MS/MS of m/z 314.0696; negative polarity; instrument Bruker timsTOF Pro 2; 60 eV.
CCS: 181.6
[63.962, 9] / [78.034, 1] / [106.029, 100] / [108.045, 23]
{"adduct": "[M-H]-", "neutral_mass": "315.0777", "candidate_formulas": "C13H17NO6S (-2.5 ppm), C10H18FNO7S (-6.1 ppm), C16H13NO6 (+8.2 ppm); 54 CHNOPSFCl formulas within 10 ppm", "formula": "C13H17NO6S", "smiles": "O=C(O)c1ccc(NS(=O)(=O)CC2CCCCO2)c(O)c1"}
